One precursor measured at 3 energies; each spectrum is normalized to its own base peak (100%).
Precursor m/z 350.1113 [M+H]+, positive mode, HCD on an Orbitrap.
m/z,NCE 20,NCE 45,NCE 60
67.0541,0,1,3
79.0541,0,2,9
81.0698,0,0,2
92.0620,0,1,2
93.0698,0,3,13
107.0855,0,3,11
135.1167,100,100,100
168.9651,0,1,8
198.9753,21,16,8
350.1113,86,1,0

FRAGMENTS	198.9753 C8H8BrO+; 135.1167 C10H15+; 107.0855 C8H11+; 93.0698 C7H9+
FORMULA	C18H24BrNO
NAME	ABMA
SMILES	c1(Br)ccc(OC)c(CNC23CC4CC(CC(C4)C2)C3)c1
